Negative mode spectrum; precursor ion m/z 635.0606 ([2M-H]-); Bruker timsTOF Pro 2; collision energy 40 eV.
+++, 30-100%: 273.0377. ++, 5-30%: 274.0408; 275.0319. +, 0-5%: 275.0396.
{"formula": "C11H14N2O5S2"}
